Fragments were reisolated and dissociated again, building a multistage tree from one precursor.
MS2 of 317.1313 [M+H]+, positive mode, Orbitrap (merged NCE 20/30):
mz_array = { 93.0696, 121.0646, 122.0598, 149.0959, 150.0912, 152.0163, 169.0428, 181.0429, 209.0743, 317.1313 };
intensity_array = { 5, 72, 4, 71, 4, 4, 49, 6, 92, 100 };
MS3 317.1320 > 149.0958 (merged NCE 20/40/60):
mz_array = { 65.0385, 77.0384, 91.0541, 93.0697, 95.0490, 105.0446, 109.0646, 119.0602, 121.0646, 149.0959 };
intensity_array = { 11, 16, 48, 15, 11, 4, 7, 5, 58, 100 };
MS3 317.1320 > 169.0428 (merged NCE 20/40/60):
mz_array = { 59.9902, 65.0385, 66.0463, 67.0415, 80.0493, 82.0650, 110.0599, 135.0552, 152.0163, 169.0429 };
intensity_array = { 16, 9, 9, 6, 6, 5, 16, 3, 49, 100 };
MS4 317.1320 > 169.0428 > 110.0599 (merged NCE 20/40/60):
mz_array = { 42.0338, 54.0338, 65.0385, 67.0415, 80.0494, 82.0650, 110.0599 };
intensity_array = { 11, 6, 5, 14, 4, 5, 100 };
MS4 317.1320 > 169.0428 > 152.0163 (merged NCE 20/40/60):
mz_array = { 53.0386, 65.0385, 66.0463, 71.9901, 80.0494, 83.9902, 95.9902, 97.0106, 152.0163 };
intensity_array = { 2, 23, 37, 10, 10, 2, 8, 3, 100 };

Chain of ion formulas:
C17H21N2O2S+ -(C7H8N2OS)-> C10H13O+
C17H21N2O2S+ -(C10H12O)-> C7H9N2OS+ -(CHNS)-> C6H8NO+
C17H21N2O2S+ -(C10H12O)-> C7H9N2OS+ -(H3N)-> C7H6NOS+
MolecularFormula:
C17H20N2O2S
Structure, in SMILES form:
Cc1ccc(OCCCSc2nc(=O)c3c([nH]2)CCC3)cc1
